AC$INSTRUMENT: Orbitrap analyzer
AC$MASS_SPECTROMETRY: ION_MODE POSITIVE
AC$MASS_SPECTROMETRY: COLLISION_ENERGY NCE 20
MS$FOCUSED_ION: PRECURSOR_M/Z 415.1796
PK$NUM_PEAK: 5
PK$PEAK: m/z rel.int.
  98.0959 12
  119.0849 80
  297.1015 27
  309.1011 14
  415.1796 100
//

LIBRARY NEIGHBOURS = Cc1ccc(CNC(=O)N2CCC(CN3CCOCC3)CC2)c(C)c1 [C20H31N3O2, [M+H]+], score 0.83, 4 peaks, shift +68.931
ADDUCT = [M+H]+
CANDIDATE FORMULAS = C21H26N4O3S (-0.6 ppm), C17H29ClF2N2O5 (-2.4 ppm), C16H26F4N4O2S (+2.6 ppm), C14H29ClFN6O3P (+2.9 ppm); 69 CHNOPSFCl formulas within 5 ppm
FORMULA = C21H26N4O3S
RDBE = 11
SMILES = Cc1ccc(C)c(Cn2nc3c(S(=O)(=O)N4CCCCCC4)cccn3c2=O)c1
